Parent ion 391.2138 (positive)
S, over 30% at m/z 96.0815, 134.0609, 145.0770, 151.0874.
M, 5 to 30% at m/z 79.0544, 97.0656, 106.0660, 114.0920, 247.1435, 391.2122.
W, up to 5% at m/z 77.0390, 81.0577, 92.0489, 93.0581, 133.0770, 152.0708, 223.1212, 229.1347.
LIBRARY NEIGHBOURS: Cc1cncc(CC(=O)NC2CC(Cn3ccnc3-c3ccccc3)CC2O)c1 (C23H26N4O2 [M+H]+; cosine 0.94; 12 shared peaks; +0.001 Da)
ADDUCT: [M+H]+
FORMULA: C23H26N4O2
PRECURSOR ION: C23H27N4O2+
FRAGMENTS: 151.0874 C8H11N2O+; 145.0770 C9H9N2+; 96.0815 C6H10N+
NAME: rac-N-[(1R,2R)-2-hydroxy-4-[(2-phenyl-1H-imidazol-1-yl)methyl]cyclopentyl]-3-(pyridin-3-yl)propanamide
SMILES: O=C(CCc1cccnc1)NC1CC(Cn2ccnc2-c2ccccc2)CC1O
INSTRUMENT: Bruker timsTOF Pro 2
COLLISION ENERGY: 40 eV
CCS: 184.1
